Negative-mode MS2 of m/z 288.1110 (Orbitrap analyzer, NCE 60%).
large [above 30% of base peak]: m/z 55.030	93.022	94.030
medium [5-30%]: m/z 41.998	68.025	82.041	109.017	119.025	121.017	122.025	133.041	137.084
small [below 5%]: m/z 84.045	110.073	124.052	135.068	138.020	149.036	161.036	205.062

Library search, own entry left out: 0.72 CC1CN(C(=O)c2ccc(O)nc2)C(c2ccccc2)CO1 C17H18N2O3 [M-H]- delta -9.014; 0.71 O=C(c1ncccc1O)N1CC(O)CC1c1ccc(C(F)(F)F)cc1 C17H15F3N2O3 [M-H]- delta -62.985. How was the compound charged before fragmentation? [M-H]-. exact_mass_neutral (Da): 289.1175. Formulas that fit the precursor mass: C10H16FN5O4 (-1.2 ppm), C13H15N5O3 (+2.7 ppm), C10H22ClF2N3S (-2.9 ppm), C11H20N3O4P (-3.0 ppm), C11H17F2N5S (+3.5 ppm); 12 CHNOPSFCl formulas within 5 ppm. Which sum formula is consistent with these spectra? C13H15N5O3. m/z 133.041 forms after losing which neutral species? C6H9N3O2. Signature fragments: 41.998 = cyanate. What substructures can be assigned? amide, pyridine, morpholine. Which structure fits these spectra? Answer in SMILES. Cn1ncnc1C1COCCN1C(=O)c1ccc(=O)[nH]c1.
